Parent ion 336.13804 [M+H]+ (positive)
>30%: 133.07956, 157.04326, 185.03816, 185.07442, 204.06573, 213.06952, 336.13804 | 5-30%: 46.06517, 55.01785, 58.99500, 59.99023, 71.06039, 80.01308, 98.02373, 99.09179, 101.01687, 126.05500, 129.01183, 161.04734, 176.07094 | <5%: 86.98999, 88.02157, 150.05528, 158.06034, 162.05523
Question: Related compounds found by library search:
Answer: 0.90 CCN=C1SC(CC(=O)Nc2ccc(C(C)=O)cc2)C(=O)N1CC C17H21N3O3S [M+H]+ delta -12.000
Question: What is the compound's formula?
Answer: C16H21N3O3S
Question: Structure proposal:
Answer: S1C(=NCC)N(CC)C(=O)CC1C(=O)Nc1ccccc1OC
Question: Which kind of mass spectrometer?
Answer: Orbitrap ID-X, MSn scans merged into one pseudo-MS2
Question: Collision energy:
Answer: merged NCE 20/30/40/60
